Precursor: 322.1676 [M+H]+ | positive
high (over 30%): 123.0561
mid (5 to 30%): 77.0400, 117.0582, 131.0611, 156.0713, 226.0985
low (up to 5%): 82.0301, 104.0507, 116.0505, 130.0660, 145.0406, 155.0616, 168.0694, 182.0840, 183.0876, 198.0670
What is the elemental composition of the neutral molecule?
C18H19N5O
Q: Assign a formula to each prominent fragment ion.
156.0713 C10H8N2+, 123.0561 C6H7N2O+, 77.0400 C6H5+
Notable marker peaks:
77.0400 = phenyl
Translate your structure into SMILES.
Cc1cc(C(=O)Nc2cc(C3CC3)nn2-c2ccccc2)n(C)n1
Exam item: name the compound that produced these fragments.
N-(3-cyclopropyl-1-phenyl-1H-pyrazol-5-yl)-1,3-dimethyl-1H-pyrazole-5-carboxamide
Instrument:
Bruker timsTOF Pro 2
Collision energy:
60 eV
